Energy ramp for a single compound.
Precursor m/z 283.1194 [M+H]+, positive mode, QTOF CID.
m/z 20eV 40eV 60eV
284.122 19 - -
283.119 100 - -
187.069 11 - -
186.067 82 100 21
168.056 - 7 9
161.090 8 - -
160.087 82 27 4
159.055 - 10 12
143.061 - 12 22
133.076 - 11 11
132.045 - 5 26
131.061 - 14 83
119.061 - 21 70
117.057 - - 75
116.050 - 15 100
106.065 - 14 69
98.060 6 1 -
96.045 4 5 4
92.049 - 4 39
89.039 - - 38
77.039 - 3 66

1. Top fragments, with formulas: 186.067 C10H8N3O+, 160.087 C9H10N3+, 143.061 C9H7N2+, 77.039 C6H5+
2. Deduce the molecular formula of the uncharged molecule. C15H14N4O2
3. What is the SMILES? Cc1cc(CC(=O)Nc2ccnn2-c2ccccc2)no1
